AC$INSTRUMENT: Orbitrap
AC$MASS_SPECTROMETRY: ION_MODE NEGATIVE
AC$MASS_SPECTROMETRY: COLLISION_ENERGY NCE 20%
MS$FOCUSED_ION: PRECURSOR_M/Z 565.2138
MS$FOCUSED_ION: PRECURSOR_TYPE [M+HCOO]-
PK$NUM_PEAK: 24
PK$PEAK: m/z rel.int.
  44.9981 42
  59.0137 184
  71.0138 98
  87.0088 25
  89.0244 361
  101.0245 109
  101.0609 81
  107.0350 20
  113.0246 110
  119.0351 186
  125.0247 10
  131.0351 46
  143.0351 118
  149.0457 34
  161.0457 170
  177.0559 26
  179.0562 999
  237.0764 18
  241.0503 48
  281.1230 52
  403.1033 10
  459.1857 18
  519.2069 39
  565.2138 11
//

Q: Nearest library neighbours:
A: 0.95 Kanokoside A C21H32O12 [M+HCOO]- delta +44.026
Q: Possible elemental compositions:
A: C23H36O13 (0.0 ppm), C36H28N2O2 (+1.0 ppm), C20H36F3N2O8P (-1.0 ppm), C19H38ClFN4O7S (+4.3 ppm); 178 CHNOPSFCl formulas within 5 ppm
Q: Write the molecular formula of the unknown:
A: C23H36O13
Q: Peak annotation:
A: 179.0562 C6H11O6-; 161.0457 C6H9O5-; 143.0351 C6H7O4-; 119.0351 C4H7O4-; 113.0246 C5H5O3-; 101.0245 C4H5O3-; 89.0244 C3H5O3-; 59.0137 C2H3O2-
Q: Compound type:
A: Lipids and lipid-like molecules > Prenol lipids > Terpene glycosides
Q: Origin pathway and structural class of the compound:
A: Terpenoids; Monoterpenoids; Iridoids monoterpenoids
Q: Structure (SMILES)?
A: CC(=O)OCC1(O)C(O)CC2C(COC3OC(CO)C(O)C(O)C3O)=COC(OC(=O)CC(C)C)C21
Q: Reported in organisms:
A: Viburnum suspensum
